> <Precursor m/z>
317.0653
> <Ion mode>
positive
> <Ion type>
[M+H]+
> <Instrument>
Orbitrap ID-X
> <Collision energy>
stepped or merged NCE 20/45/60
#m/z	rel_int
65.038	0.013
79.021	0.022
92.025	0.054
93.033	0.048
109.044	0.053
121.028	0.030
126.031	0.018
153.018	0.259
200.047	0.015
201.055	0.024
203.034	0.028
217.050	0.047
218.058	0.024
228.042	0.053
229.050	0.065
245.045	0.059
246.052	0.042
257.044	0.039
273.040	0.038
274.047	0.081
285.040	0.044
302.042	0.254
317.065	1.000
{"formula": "C16H12O7", "smiles": "COc1ccc(-c2oc3cc(O)cc(O)c3c(=O)c2O)cc1O", "name": "Tamarixetin"}
